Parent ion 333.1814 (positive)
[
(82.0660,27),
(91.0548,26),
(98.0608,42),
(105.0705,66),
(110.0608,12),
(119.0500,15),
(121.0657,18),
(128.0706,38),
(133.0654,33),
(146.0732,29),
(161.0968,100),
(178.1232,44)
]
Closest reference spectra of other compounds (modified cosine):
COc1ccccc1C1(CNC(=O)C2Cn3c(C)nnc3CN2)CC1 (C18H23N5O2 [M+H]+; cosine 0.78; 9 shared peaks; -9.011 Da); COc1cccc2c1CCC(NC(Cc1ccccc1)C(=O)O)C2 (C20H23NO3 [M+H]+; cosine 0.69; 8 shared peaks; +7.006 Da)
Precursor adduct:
[M+H]+
Uncharged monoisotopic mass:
332.1736
Top-ranked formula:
C18H24N2O4
Rings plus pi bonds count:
8
Any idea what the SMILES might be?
COc1ccccc1C1(CNC(=O)C2CCC(C(=O)O)NC2)CC1
Chemical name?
5-({[1-(2-methoxyphenyl)cyclopropyl]methyl}carbamoyl)piperidine-2-carboxylic acid
Instrument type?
Bruker timsTOF Pro 2
Which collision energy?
40 eV
CCS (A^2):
180.7
